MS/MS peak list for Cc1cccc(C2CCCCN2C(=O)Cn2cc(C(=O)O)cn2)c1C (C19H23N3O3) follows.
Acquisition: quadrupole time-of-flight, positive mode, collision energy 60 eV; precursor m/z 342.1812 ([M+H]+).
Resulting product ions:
strong (>30%): 91.055 [C7H7+] 119.086 [C9H11+] 125.036 [C5H5N2O2+] 143.086 [C11H11+]
medium (5-30%): 128.064 [C10H8+] 129.070 [C10H9+] 130.078 [C10H10+] 145.102 [C11H13+]
Ion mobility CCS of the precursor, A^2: 181.7
